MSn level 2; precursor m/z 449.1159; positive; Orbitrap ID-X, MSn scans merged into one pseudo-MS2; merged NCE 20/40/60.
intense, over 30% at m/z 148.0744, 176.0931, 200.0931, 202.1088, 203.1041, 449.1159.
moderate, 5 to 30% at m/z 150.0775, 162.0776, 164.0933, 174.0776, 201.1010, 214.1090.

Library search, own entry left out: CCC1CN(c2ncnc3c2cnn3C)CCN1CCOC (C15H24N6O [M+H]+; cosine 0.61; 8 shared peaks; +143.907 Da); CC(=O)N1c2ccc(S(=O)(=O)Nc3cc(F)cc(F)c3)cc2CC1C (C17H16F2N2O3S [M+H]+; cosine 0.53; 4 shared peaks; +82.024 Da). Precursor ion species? [M+H]+. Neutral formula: C19H21ClN6O3S. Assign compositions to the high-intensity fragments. 214.1090 C11H12N5+, 202.1088 C10H12N5+, 200.0931 C10H10N5+, 176.0931 C8H10N5+, 174.0776 C8H8N5+, 164.0933 C7H10N5+, 162.0776 C7H8N5+, 150.0775 C6H8N5+. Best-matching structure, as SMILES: C12CN(c3ncnc4c3ncn4C)CC1CN(S(=O)(=O)c1cc(Cl)ccc1OC)C2.
